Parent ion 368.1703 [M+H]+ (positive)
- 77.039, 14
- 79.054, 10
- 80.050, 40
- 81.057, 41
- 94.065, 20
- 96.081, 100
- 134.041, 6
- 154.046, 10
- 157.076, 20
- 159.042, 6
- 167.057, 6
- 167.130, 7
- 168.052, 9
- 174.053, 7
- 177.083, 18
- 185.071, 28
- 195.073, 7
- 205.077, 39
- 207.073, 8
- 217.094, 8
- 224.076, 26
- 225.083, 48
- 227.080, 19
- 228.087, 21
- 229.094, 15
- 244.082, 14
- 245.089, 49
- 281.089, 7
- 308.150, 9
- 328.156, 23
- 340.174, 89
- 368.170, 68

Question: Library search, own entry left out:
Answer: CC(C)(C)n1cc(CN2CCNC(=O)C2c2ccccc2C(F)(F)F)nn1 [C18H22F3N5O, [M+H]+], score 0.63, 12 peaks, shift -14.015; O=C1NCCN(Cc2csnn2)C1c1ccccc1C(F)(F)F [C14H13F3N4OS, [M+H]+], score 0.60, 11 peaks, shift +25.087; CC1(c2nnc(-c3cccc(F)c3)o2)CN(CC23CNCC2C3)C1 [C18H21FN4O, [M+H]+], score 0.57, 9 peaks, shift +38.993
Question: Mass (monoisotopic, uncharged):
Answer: 367.1620
Question: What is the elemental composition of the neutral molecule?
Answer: C17H20F3N5O
Question: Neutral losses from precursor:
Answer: CO (carbon monoxide) to 340.174
Question: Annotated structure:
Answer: C(F)(F)(F)c1ccccc1C1C(=O)NCCN1Cc1cn(C(C)C)nn1
Question: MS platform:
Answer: Bruker timsTOF Pro 2
Question: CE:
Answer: 20/40/60 eV combined
Question: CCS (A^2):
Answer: 181.5
